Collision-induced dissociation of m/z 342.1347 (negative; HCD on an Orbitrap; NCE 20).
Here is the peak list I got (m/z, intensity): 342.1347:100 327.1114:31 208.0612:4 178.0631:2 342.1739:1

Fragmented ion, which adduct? [M-H]-
Neutral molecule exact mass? 343.1420
From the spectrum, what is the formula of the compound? C19H21NO5
Precursor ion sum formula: C19H20NO5-
What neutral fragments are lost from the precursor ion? CH3 (a methyl radical) to 327.1114
Which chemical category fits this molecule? Cinnamic acids and derivatives
Which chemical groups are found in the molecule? amide; phenol; methoxy; benzene ring
What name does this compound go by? N-Trans-Sinapoyltyramine
Compound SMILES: COc1cc(C=CC(=O)NCCc2ccc(O)cc2)cc(OC)c1O
